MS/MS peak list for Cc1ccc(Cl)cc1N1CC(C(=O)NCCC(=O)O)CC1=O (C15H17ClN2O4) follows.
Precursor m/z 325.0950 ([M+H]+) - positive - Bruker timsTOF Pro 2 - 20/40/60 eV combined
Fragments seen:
91.055 2
118.066 3
119.073 3
125.016 5
154.043 100
172.062 7
208.053 6
325.095 17
